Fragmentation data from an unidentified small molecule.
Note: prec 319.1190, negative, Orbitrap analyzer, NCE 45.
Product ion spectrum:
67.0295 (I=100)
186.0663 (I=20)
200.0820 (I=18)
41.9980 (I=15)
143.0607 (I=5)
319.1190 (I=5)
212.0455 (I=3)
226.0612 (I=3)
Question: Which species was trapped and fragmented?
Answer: [M-H]-
Question: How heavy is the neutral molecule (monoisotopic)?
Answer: 320.1273
Question: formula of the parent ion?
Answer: C18H15N4O2-
Question: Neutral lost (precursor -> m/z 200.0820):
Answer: C7H5NO
Question: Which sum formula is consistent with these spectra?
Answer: C18H16N4O2
Question: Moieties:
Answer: amide, benzene ring, imidazole
Question: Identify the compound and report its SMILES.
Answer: c1cc(NC(=O)c2[nH]cnc2C(=O)Nc2ccccc2)ccc1C
